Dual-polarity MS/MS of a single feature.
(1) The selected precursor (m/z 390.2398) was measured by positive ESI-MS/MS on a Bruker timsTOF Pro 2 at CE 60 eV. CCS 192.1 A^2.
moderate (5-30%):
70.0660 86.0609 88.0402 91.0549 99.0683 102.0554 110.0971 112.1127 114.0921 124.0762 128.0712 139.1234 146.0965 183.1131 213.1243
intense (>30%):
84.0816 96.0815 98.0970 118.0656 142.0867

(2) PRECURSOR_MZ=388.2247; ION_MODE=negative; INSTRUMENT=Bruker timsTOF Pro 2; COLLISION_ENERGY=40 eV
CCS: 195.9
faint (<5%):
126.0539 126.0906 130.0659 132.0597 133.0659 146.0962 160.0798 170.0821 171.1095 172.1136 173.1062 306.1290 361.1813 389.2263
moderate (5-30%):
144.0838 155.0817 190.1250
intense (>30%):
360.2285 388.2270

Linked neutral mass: 389.2325 from 390.2398 as [M+H]+, 389.2320 from 388.2247 as [M-H]-
Which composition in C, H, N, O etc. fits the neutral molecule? C21H31N3O4. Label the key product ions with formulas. from the [M+H]+ precursor, 142.0867 C7H12NO2+, 118.0656 C8H8N+, 98.0970 C6H12N+, 96.0815 C6H10N+, 84.0816 C5H10N+. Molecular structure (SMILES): CN(CC1OCCN(C)C1c1ccccc1)C1CCCCN(CC(=O)O)C1=O.
